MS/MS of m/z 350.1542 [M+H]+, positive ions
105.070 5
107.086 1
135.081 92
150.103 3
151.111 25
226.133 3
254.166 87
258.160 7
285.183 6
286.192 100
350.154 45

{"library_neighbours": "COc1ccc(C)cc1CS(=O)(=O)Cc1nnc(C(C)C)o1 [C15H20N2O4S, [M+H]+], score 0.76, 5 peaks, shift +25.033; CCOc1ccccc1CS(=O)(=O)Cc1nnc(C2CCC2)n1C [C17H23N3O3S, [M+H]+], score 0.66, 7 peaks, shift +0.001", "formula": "C17H23N3O3S", "rdbe": "8", "name": "3-cyclobutyl-5-{[(2-methoxy-5-methylphenyl)methanesulfonyl]methyl}-4-methyl-4H-1,2,4-triazole", "smiles": "COc1ccc(C)cc1CS(=O)(=O)Cc1nnc(C2CCC2)n1C", "instrument": "Bruker timsTOF Pro 2", "collision_energy": "20 eV", "ccs": "179.0"}
